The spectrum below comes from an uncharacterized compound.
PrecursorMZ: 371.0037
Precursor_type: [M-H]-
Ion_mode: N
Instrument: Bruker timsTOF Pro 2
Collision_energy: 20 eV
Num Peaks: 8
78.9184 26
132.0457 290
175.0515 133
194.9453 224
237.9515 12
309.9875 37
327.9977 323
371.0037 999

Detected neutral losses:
CHNO (isocyanic acid) to 327.9977
Candidate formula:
C17H13BrN2O3
Deduced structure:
NC(=O)Cc1ccccc1NC(=O)c1cc2cccc(Br)c2o1
